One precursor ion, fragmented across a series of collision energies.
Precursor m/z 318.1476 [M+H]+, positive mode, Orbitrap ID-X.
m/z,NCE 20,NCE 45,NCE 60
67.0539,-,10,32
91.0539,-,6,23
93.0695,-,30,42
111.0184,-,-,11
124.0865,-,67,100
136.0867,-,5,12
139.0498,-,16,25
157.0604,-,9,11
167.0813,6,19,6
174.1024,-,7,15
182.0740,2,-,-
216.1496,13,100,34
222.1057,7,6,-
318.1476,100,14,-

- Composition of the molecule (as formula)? C16H20ClN5
- Structure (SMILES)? Cc1ncnc(N2C3CCC2CC(n2cc(Cl)cn2)C3)c1C
